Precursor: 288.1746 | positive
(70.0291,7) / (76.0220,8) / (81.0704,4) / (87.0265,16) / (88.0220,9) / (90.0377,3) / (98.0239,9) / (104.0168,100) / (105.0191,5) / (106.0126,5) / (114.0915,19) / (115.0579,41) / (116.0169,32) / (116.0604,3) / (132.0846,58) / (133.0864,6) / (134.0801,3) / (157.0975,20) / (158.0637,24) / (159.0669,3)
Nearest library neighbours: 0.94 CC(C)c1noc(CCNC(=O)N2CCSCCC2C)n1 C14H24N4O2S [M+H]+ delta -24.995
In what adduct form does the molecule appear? [M+H]+
Empirical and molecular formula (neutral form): C13H25N3O2S
Can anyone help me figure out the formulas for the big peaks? 158.0637 C7H12NOS+, 157.0975 C7H13N2O2+, 132.0846 C6H14NS+, 116.0169 C4H6NOS+, 115.0579 C6H11S+, 114.0915 C6H12NO+, 104.0168 C3H6NOS+, 87.0265 C4H7S+
Groups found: amide; urea; thioether
Suggested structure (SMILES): C(CC)NC(=O)CCNC(=O)N1CCSCCC1C
Which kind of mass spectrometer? Bruker timsTOF Pro 2
Collision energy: 40 eV
CCS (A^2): 171.1
